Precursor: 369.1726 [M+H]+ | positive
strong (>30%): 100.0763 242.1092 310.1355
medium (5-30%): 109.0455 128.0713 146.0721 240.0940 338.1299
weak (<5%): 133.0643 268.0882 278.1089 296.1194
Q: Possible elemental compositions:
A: C20H21FN4O2 (+1.3 ppm), C23H20N4O (+4.4 ppm), C23H28S2 (+5.7 ppm); 73 CHNOPSFCl formulas within 10 ppm
Q: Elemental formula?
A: C20H21FN4O2
Q: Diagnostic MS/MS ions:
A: 109.0455 = fluorobenzyl
Q: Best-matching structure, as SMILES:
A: CNC(=O)CCCC(=O)Nc1ccc2[nH]c(Cc3ccc(F)cc3)nc2c1
Q: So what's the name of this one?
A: N'-{2-[(4-fluorophenyl)methyl]-1H-1,3-benzodiazol-5-yl}-N-methylpentanediamide
Q: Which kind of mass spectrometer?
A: Bruker timsTOF Pro 2
Q: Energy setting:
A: 40 eV
Q: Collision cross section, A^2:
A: 199.8
